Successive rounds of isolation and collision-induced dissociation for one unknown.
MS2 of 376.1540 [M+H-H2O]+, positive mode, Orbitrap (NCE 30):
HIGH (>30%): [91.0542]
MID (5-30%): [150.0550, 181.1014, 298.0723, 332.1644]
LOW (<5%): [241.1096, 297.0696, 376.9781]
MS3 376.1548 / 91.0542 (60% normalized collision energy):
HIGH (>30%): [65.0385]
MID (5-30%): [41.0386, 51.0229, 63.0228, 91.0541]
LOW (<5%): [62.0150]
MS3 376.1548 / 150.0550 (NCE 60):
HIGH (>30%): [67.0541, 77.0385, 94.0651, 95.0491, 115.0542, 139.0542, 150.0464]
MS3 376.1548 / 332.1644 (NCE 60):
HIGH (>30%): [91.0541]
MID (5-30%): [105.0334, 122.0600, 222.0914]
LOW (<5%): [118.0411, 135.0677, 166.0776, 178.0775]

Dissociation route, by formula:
C23H22NO4+, minus C16H15NO4 gives C7H7+
C23H22NO4+, minus C15H14O2 gives C8H8NO2+
C23H22NO4+, minus CO2 gives C22H22NO2+
FORMULA	C23H23NO5
SMILES	c1(OCc2ccccc2)ccc(C(O)C(N)C(=O)O)cc1OCc1ccccc1
